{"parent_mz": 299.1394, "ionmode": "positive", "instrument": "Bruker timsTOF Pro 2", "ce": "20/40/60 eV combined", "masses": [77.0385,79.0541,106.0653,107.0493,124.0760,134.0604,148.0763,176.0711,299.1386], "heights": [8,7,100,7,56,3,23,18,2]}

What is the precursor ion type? [M+H]+. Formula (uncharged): C17H18N2O3. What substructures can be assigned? amide; phenol; benzene ring. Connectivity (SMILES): CC(=O)Nc1ccc(CC(=O)Nc2ccc(C)cc2O)cc1. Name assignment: 2-(4-acetamidophenyl)-N-(2-hydroxy-4-methylphenyl)acetamide.
